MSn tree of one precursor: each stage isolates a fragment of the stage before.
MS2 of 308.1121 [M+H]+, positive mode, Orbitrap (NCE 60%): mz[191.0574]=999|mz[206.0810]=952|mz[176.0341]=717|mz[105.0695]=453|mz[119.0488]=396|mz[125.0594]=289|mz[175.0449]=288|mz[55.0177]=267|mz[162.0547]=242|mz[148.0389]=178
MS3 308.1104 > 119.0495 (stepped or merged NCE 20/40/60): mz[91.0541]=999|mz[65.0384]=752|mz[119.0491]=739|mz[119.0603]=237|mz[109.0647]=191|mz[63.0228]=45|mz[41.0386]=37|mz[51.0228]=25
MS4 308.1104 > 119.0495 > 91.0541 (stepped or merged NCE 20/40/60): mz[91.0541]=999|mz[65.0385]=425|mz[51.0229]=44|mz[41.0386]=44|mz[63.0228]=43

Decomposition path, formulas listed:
C15H18NO6+ -(C7H11NO5)-> C8H7O+ -(CO)-> C7H7+
Q: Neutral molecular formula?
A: C15H17NO6
Q: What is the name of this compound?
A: ethyl 3-(2,4,6-trimethoxyphenyl)isoxazole-5-carboxylate
Q: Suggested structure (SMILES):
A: O=C(OCC)c1cc(-c2c(OC)cc(OC)cc2OC)no1
